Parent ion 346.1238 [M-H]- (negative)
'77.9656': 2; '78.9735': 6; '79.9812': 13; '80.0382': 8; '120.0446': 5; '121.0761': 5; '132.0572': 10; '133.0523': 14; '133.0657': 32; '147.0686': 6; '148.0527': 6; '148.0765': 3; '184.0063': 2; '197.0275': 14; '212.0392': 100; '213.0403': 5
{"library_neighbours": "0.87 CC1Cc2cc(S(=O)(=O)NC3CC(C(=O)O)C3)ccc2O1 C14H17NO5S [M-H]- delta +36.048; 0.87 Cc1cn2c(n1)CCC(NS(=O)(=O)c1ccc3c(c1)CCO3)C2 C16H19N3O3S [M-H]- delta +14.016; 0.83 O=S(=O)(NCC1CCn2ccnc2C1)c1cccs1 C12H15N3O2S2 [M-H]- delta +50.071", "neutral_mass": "347.1304", "candidate_formulas": "C13H24ClF2NO5 (-0.1 ppm), C17H21N3O3S (+2.1 ppm), C10H24ClFN5O3P (+6.2 ppm), C19H19F2NO3 (-6.4 ppm), C12H25ClF2N3O2P (-8.7 ppm); 72 CHNOPSFCl formulas within 10 ppm", "formula": "C17H21N3O3S", "smiles": "CC1Cc2cc(S(=O)(=O)NCC3CCn4ccnc4C3)ccc2O1", "instrument": "Bruker timsTOF Pro 2", "collision_energy": "60 eV", "ccs": "188.4"}
